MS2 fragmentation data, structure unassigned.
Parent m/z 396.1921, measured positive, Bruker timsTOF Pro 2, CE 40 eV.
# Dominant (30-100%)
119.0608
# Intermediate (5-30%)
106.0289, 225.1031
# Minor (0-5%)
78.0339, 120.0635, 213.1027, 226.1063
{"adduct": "[M+H]+", "formula": "C22H25N3O4", "smiles": "CN(C(=O)c1ccncc1)c1ccc(CNC(=O)C2CCC(C(=O)O)CC2)cc1"}
